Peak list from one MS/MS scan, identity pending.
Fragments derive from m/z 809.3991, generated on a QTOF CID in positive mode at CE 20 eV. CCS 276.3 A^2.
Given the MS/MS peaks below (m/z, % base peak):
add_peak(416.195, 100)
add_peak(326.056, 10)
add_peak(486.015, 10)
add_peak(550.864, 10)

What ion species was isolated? [2M+Na]+. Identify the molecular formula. C23H27N3O3. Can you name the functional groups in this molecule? amide, benzene ring. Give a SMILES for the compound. CC(C)NC(=O)Cc1ccc(NC(=O)Cc2ccc(NC(=O)C3CC3)cc2)cc1.
